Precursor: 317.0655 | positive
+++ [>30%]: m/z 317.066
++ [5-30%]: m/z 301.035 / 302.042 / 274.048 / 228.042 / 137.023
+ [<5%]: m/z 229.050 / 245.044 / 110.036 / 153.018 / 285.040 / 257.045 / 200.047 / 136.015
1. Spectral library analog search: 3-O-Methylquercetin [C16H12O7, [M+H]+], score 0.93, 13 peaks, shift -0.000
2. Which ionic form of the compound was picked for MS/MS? [M+H]+
3. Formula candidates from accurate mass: C16H12O7 (-0.3 ppm), C14H14F2O4S (+0.4 ppm), C15H10F2N4S (-3.8 ppm); 44 CHNOPSFCl formulas within 5 ppm
4. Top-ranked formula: C16H12O7
5. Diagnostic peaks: 153.018 = flavonoid A-ring RDA ion (1,3A+)
6. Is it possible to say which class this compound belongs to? Phenylpropanoids and polyketides > Flavonoids
7. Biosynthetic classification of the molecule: Shikimates and Phenylpropanoids; Flavonoids
8. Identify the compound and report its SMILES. COc1cc(O)cc2oc(-c3ccc(O)c(O)c3)c(O)c(=O)c12
9. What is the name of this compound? Azaleatin
10. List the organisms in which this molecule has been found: Rhododendron luteum, Rhododendron dauricum, among others
11. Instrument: Orbitrap ID-X
12. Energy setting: NCE 20/60 merged
